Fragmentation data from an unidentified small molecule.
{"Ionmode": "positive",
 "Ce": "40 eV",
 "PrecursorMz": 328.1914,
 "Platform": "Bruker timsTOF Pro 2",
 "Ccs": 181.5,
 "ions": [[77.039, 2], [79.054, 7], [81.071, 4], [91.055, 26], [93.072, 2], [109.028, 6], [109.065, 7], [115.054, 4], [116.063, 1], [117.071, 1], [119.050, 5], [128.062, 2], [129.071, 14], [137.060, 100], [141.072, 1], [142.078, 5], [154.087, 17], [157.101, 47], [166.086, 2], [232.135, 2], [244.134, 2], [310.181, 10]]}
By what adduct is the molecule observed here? [M+H]+. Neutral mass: 327.1834. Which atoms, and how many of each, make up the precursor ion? C20H26NO3+. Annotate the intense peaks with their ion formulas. 157.101 C12H13+; 137.060 C8H9O2+; 91.055 C7H7+. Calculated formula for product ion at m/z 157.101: C12H13+. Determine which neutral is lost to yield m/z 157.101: C8H13NO3. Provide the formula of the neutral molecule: C20H25NO3. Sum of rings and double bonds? 9. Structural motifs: amide, alcohol, furan. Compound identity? N-({8-hydroxypentacyclo[5.4.0.0^{2,6}.0^{3,10}.0^{5,9}]undecan-8-yl}methyl)-3-(propan-2-yl)furan-2-carboxamide. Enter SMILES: CC(C)c1ccoc1C(=O)NCC1(O)C2C3CC4C5C3CC2C5C41.
